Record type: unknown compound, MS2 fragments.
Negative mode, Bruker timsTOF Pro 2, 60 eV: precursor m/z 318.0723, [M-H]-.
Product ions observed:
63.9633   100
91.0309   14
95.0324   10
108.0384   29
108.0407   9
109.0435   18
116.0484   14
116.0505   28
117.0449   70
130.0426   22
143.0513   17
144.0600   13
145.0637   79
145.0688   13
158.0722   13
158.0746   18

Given [M-H]-, one obtains M = 318.0723 + 1.0073 = 319.0796 Da.
Neutral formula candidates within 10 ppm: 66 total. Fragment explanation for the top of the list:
C15H14FN3O2S +1.6 ppm, 100%
C12H15F2N3O3S -2.0 ppm, 100%
C13H19FNO3PS -3.6 ppm, 83%
C12H12F3N3O4 +5.0 ppm, 79%
C15H14FN3O2S and C12H15F2N3O3S tie on the fragments. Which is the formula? C15H14FN3O2S (+1.6 ppm, RDBE 10).
Fragment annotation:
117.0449 C7H5N2-, loss of C8H8FNO2S
116.0505 C8H6N-, loss of C7H7FN2O2S
108.0384 C7H5F-, loss of C8H8N3O2S
63.9633 O2S-, loss of C15H13FN3
Which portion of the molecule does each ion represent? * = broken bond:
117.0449 *c1cc2cn[nH]c2cc1*
108.0384 *Cc1cccc(F)c1
Result: 1-(3-fluorophenyl)-N-(6-methyl-1H-indazol-5-yl)methanesulfonamide | C15H14FN3O2S | Cc1cc2[nH]ncc2cc1NS(=O)(=O)Cc1cccc(F)c1
